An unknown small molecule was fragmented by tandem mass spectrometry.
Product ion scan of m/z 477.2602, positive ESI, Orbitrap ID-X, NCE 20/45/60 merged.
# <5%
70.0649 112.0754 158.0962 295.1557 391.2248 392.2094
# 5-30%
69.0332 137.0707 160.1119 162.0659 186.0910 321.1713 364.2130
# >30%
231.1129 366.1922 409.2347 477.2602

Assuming [M+H]+, what neutral mass results? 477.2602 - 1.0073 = 476.2529 Da.
Formula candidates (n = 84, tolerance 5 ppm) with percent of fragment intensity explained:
C18H36N8O5S 0.0 ppm, 95%
C22H36F3N4O2P +0.3 ppm, 100%
C20H33N10O2P +0.8 ppm, 100%
C26H32N6O3 -1.4 ppm, 100%
C17H34FN10O3P -1.6 ppm, 100%
Candidate C26H32N6O3 preferred (-1.4 ppm, RDBE 14); candidates such as C20H33N10O2P achieve the same coverage only with more heteroatom kinds.
Fragments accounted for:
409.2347 C22H29N6O2+, loss of C4H4O
366.1922 C20H24N5O2+, loss of C6H9NO
364.2130 C21H26N5O+, loss of C5H7NO2
321.1713 C19H21N4O+, loss of C7H12N2O2
231.1129 C13H15N2O2+, loss of C13H18N4O
186.0910 C12H12NO+, loss of C14H21N5O2
162.0659 C8H8N3O+, loss of C18H25N3O2
160.1119 C11H14N+, loss of C15H19N5O3
69.0332 C4H5O+, loss of C22H28N6O2
Candidate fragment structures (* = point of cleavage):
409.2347 *N1CCN(c2ccc(NC(=O)c3ccc(N4CCCC(C(N)=O)C4)cc3)cn2)CC1
364.2130 *C1CCCN(c2ccc(C(=O)Nc3ccc(N4CCN(*)CC4)nc3)cc2)C1
231.1129 *C(=O)c1ccc(N2CCCC(C(N)=O)C2)cc1
160.1119 *c1ccc(N2CCCC(*)C2)cc1
The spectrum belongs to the C26H32N6O3 compound NC(=O)C1CCCN(c2ccc(C(=O)Nc3ccc(N4CCN(C(=O)C5CC5)CC4)nc3)cc2)C1.
